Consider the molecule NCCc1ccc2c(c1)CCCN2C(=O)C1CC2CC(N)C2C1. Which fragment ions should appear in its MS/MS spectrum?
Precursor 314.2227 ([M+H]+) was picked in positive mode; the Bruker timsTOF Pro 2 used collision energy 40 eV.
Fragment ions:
Major | 160.1123 [C11H14N+]
Moderate | 297.1940 175.0859 146.0628 [C9H8NO+] 132.0818 [C9H10N+] 121.0655 [C8H9O+] 93.0702 [C7H9+] 91.0538 [C7H7+]
Minor | 280.1731 [C19H22NO+] 203.1187 [C12H15N2O+] 201.1058 [C12H13N2O+] 187.0890 [C11H11N2O+] 186.0929 [C12H12NO+] 161.1212 [C11H15N+] 146.0988 [C10H12N+]
